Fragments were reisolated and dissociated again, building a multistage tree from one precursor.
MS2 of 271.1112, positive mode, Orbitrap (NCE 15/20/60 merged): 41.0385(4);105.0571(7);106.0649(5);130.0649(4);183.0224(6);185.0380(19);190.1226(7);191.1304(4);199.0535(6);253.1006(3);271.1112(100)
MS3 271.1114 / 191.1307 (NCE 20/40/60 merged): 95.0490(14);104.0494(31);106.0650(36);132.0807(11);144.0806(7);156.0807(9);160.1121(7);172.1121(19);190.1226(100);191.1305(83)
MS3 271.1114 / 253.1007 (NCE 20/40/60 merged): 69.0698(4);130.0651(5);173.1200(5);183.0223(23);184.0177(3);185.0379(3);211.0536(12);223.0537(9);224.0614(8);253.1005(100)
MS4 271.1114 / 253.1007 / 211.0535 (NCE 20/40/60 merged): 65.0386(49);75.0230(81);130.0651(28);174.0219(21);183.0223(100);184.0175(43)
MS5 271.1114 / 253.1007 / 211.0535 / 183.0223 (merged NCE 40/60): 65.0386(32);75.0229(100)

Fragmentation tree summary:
C12H19N2O3S+, minus H2NO2S gives C12H17NO+
C12H19N2O3S+, minus H2O gives C12H17N2O2S+, minus C3H6 gives C9H11N2O2S+, minus C2H4 gives C7H7N2O2S+
Question: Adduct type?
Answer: [M+H]+
Question: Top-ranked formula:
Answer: C12H18N2O3S
Question: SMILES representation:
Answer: NS(=O)(=O)c1ccc(N2CCC(CO)CC2)cc1
